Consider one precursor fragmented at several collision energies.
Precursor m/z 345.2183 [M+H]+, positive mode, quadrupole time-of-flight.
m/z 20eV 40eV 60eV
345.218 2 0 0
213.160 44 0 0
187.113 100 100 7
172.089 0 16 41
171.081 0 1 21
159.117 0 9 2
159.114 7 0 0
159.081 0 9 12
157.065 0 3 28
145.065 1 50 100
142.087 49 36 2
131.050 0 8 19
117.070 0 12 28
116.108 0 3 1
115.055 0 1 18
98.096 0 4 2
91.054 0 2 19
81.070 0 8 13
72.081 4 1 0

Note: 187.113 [C13H15O+] is the top peak at low CE, replaced by 145.065 [C10H9O+] once the energy is high.
Fragments	213.160 C11H21N2O2+, 187.113 C13H15O+, 172.089 C12H12O+, 171.081 C12H11O+, 145.065 C10H9O+, 142.087 C7H12NO2+, 131.050 C9H7O+, 117.070 C9H9+
Formula	C20H28N2O3
Smiles	Cc1c(C(NC(=O)N2CC(C)C(CO)C2)C(C)C)oc2ccccc12
